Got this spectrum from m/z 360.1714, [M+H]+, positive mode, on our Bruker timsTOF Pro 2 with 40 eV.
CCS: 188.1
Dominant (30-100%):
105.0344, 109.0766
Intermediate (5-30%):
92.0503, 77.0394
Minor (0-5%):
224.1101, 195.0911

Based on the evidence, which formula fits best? C22H21N3O2. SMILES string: O=C(NC(Cc1ccccc1)C(=O)NCc1ccccn1)c1ccccc1. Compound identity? 3-phenyl-2-(phenylformamido)-N-[(pyridin-2-yl)methyl]propanamide.
